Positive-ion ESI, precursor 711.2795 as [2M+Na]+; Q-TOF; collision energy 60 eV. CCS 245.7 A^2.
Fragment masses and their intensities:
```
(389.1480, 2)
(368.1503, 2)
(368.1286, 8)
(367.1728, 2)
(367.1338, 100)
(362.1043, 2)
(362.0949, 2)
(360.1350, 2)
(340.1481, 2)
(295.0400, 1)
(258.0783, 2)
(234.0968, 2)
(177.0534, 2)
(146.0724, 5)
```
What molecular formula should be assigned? C18H18F2N4O. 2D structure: CCN(Cc1c(F)cccc1F)C(=O)CN(C)c1ccc(C#N)cn1. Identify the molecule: 2-[(5-cyanopyridin-2-yl)(methyl)amino]-N-[(2,6-difluorophenyl)methyl]-N-ethylacetamide.
